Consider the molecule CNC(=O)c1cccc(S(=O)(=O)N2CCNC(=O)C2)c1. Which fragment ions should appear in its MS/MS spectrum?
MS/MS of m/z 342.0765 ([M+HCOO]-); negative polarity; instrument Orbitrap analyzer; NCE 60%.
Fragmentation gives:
mz = [44.9978, 63.9621, 64.9698, 134.0610, 141.0016, 150.0560, 198.0233]
intensity = [0.760, 0.046, 0.027, 1.000, 0.056, 0.044, 0.146]
annotation = ["", "O2S-", "HO2S-", "C8H8NO-", "C6H5O2S-", "", "C8H8NO3S-"]
